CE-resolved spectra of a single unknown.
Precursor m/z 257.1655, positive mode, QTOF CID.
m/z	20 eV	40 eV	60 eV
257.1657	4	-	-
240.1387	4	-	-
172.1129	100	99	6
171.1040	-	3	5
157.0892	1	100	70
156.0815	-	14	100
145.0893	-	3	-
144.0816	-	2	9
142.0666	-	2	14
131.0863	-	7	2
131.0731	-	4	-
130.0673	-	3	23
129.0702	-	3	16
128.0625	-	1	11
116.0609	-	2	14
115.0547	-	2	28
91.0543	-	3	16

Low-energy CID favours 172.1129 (C12H14N+), whereas high-energy CID favours 156.0815 (C11H10N+).
Question: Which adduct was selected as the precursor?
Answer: [M+H]+
Question: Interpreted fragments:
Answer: 172.1129 C12H14N+; 157.0892 C11H11N+; 156.0815 C11H10N+; 142.0666 C10H8N+; 130.0673 C9H8N+; 129.0702 C10H9+; 128.0625 C10H8+; 115.0547 C9H7+
Question: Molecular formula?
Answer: C16H20N2O
Question: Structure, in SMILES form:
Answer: Cc1cccc2c(CCNC(=O)C3CC3)cn(C)c12
